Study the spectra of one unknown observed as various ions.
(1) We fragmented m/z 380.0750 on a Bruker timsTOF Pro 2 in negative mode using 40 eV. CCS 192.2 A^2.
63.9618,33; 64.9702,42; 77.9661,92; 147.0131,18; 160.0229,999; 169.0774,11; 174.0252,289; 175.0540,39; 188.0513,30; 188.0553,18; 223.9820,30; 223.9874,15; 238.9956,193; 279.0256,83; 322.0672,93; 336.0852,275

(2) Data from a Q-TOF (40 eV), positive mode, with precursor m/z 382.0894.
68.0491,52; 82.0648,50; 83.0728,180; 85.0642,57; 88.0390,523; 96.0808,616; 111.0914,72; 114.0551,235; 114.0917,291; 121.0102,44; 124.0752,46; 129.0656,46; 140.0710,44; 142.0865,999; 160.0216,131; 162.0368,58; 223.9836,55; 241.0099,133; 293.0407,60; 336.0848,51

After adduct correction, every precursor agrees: 381.0823 from 380.0750 as [M-H]-, 381.0821 from 382.0894 as [M+H]+.
Q: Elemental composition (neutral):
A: C16H19N3O4S2
Q: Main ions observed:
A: from the [M-H]- precursor, 336.0852 C15H18N3O2S2-; 322.0672 C14H16N3O2S2-; 238.9956 C9H7N2O2S2-; 160.0229 C9H6NS-; 77.9661 NO2S-
Q: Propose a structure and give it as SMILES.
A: O=C(O)CN1CCC(NS(=O)(=O)c2csc(-c3ccccc3)n2)CC1
